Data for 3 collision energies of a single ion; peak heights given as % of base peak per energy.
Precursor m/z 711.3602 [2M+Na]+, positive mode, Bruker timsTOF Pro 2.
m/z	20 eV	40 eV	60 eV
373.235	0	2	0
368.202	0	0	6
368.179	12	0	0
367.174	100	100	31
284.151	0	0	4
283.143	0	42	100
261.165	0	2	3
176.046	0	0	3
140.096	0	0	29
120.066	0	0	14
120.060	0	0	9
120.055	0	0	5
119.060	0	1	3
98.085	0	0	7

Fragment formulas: 367.174 C18H24N4NaO3+
State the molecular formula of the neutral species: C18H24N4O3
Any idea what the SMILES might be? Cc1noc(C2CN(C(=O)COc3c(C)cccc3C)CCN2C)n1
Identity: 2-(2,6-dimethylphenoxy)-1-[4-methyl-3-(3-methyl-1,2,4-oxadiazol-5-yl)piperazin-1-yl]ethan-1-one
